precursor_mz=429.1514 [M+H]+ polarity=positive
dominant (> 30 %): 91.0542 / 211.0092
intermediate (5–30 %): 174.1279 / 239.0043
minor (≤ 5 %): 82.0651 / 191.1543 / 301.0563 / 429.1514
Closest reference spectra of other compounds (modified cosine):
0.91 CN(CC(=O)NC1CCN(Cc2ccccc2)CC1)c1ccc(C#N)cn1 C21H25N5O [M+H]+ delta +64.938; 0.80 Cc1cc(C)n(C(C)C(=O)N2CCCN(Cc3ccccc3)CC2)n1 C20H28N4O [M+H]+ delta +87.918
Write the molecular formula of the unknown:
C22H25ClN4OS
Exercise: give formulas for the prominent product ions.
239.0043 C10H8ClN2OS+; 211.0092 C9H8ClN2S+; 174.1279 C12H16N+; 91.0542 C7H7+
Give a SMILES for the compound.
CN(CC(=O)NC1CCN(Cc2ccccc2)CC1)c1nc2c(Cl)cccc2s1
MS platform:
Orbitrap ID-X
Which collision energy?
NCE 45
